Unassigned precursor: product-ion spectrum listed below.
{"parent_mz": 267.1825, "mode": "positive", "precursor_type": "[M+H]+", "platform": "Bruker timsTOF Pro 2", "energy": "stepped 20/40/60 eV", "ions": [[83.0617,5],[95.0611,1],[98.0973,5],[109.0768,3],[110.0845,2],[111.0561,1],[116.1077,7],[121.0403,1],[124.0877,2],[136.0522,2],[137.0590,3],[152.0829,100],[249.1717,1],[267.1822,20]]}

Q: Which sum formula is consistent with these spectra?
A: C13H22N4O2
Q: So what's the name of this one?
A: 3-[(1-hydroxycyclobutyl)methyl]-3-methyl-1-(1,3,5-trimethyl-1H-pyrazol-4-yl)urea
Q: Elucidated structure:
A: Cc1nn(C)c(C)c1NC(=O)N(C)CC1(O)CCC1
